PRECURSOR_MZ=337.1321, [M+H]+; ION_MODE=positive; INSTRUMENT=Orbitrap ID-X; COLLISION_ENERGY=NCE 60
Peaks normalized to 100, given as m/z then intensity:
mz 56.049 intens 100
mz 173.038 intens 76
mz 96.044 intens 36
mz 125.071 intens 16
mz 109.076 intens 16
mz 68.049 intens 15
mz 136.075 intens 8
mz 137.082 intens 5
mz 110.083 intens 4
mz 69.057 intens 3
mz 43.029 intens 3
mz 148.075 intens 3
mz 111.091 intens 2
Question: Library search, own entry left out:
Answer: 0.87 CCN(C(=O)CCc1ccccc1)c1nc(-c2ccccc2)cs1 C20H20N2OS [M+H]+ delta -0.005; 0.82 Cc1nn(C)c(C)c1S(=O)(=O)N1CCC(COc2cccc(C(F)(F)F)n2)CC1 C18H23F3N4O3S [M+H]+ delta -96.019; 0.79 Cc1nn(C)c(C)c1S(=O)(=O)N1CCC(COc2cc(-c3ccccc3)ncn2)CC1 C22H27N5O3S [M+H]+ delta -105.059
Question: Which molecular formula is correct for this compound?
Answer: C15H20N4O3S
Question: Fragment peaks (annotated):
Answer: 173.038 C6H9N2O2S+; 96.044 C5H6NO+; 56.049 C3H6N+
Question: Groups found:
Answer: sulfonamide, pyridine, pyrrolidine, pyrazole
Question: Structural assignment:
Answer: Cc1nn(C)c(C)c1S(=O)(=O)N1CCC(Oc2ccccn2)C1
